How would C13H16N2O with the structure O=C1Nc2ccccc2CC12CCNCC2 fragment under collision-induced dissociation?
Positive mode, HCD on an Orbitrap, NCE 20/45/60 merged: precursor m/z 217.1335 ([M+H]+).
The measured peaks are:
**+++ [above 30% of base peak]** 217.134
**++ [5-30%]** 56.049 82.065 97.007 106.065 132.044 132.081 144.081 146.060 187.123 200.107 215.118
**+ [below 5%]** 130.065 154.065 158.096 168.081 172.076 199.123
